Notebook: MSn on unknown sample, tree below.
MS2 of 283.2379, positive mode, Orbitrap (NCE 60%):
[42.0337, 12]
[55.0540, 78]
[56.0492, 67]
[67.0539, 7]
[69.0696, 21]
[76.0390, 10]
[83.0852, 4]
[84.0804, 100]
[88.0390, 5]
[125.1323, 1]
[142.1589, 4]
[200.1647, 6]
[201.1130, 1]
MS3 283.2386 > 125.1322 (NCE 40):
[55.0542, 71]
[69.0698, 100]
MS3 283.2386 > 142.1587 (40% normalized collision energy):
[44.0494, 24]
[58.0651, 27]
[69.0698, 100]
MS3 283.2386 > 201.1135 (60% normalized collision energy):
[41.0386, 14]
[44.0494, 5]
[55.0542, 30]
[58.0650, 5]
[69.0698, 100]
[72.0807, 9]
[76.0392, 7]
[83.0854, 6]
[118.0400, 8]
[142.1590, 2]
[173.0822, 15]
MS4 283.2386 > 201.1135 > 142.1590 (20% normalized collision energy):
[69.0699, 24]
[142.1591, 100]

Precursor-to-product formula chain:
C16H31N2O2+ -(C7H14N2O2)-> C9H17+
C16H31N2O2+ -(C7H11NO2)-> C9H20N+
adduct: [M+H]+
formula: C16H30N2O2
smiles: CC1(C)CCC(C)(C)N(C(=O)COC2CCNCC2)C1
name: 2-(piperidin-4-yloxy)-1-(2,2,5,5-tetramethylpiperidin-1-yl)ethan-1-one
